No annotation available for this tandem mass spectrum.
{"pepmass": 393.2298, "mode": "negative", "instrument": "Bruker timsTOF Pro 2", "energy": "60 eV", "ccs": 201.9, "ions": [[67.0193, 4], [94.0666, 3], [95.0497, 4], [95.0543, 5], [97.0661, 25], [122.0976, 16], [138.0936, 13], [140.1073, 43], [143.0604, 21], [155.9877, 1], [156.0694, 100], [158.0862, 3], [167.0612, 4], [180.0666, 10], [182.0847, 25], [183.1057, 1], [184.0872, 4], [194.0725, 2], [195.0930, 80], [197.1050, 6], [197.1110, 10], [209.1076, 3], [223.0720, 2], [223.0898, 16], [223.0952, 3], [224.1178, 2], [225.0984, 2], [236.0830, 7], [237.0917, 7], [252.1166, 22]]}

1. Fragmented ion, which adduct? [M-H]-
2. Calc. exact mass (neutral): 394.2369
3. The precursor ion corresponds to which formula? C23H29N4O2-
4. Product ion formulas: 195.0930 C13H11N2-; 182.0847 C12H10N2-; 156.0694 C10H8N2-; 140.1073 C8H14NO-; 97.0661 C6H9O-
5. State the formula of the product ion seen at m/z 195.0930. C13H11N2-
6. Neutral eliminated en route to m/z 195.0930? C10H18N2O2
7. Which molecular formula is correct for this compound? C23H30N4O2
8. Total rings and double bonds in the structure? 11
9. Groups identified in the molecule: amide; benzene ring; imidazole
10. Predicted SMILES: CN(C)C(=O)C1(CNC(=O)C2CCn3c(cnc3-c3ccccc3)C2)CCCC1
11. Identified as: N-{[1-(dimethylcarbamoyl)cyclopentyl]methyl}-3-phenyl-5H,6H,7H,8H-imidazo[1,5-a]pyridine-7-carboxamide
